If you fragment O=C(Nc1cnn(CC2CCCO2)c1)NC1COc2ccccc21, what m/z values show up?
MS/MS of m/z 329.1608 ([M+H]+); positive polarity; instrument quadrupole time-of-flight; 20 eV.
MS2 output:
>30%	211.1198 [C9H15N4O2+]
5-30%	194.0929 [C9H12N3O2+]; 329.1613 [C17H21N4O3+]; 119.0495 [C8H7O+]
<5%	85.0649 [C5H9O+]; 127.0617 [C4H7N4O+]
